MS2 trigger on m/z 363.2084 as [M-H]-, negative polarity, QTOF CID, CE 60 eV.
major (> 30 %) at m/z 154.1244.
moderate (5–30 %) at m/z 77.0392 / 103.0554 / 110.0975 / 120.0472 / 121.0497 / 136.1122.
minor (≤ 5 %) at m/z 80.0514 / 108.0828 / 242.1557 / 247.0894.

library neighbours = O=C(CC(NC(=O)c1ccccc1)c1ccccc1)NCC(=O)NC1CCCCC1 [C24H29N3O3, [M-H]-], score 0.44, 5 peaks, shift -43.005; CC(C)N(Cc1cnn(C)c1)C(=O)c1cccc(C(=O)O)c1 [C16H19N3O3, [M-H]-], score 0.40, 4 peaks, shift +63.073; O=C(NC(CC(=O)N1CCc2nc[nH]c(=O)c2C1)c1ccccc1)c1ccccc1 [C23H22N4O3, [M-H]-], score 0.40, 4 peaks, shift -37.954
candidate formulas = C15H30ClFN6O (+0.9 ppm), C17H34Cl2N4 (-1.0 ppm), C23H28N2O2 (+1.6 ppm), C15H29F5N2O2 (+2.1 ppm); 35 CHNOPSFCl formulas within 10 ppm
formula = C23H28N2O2
fragments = 154.1244 C9H16NO-; 110.0975 C7H12N-; 77.0392 C6H5-
smiles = O=C(CC(NC(=O)c1ccccc1)c1ccccc1)NC1CCCCCC1
